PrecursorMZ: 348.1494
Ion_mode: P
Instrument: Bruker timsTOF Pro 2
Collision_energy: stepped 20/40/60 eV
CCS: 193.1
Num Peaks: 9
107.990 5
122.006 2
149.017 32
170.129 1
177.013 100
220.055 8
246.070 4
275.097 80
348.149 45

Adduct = [M+H]+
Candidate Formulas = C16H21N5O2S (+1.5 ppm), C15H23ClFN3O3 (+2.7 ppm), C9H26N5O5PS (+8.3 ppm), C16H26FNO2S2 (+9.3 ppm); 63 CHNOPSFCl formulas within 10 ppm
Formula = C16H21N5O2S
Precursor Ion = C16H22N5O2S+
Smiles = Cc1nsc2ncc(C(=O)N3CCN(CC(=O)N(C)C)CC3)cc12
Name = N,N-dimethyl-2-(4-{3-methyl-[1,2]thiazolo[5,4-b]pyridine-5-carbonyl}piperazin-1-yl)acetamide
